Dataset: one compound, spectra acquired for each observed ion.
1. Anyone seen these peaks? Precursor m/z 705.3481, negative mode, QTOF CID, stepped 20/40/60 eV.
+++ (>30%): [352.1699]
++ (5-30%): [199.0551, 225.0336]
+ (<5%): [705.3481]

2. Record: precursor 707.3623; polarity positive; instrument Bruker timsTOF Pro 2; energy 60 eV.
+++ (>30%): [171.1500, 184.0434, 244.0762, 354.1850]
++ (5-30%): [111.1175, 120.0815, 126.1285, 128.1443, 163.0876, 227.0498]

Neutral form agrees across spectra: 353.1777 from 705.3481 as [2M-H]-, 353.1775 from 707.3623 as [2M+H]+.
What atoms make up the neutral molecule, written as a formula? C17H27N3O3S. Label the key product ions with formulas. from the [2M-H]- precursor, 352.1699 C17H26N3O3S-; 225.0336 C9H9N2O3S-. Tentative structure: CC(NC(=O)NC1CCCCCCC1)c1cccc(S(N)(=O)=O)c1. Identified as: 1-cyclooctyl-3-[1-(3-sulfamoylphenyl)ethyl]urea.
